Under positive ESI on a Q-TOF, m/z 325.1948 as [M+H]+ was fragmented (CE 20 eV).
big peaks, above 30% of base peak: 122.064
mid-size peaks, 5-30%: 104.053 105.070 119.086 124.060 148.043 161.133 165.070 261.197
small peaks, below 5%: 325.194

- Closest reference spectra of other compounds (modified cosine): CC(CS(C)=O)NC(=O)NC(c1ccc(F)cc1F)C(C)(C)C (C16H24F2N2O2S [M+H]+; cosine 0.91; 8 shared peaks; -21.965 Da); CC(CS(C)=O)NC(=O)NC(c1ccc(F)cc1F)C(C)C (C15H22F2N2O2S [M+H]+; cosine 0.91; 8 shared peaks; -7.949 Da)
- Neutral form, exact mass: 324.1871
- Formula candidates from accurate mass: C17H28N2O2S (+1.2 ppm), C14H29FN2O3S (-2.4 ppm), C10H25FN8OS (+5.9 ppm); 26 CHNOPSFCl formulas within 10 ppm
- What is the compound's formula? C17H28N2O2S
- SMILES: Cc1cccc(C(NC(=O)NC(C)CS(C)=O)C(C)(C)C)c1
